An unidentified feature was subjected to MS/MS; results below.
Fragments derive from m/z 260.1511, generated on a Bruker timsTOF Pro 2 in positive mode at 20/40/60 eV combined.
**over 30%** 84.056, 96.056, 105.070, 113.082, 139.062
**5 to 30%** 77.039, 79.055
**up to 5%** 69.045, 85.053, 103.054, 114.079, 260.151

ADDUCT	[M+H]+
FORMULA	C13H17N5O
NAME	3-[(4-methyl-4H-1,2,4-triazol-3-yl)methyl]-1-[(3-methylphenyl)methyl]urea
SMILES	Cc1cccc(CNC(=O)NCc2nncn2C)c1
